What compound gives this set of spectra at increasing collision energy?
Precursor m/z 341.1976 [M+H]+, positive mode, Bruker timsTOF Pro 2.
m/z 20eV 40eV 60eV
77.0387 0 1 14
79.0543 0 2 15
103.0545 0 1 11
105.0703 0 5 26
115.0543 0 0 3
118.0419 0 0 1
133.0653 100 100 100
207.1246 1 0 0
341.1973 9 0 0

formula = C19H24N4O2
smiles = C1(c2cnn(C)c2)CN(Cc2ccc3c(c2)CCO3)CC1C(=O)NC
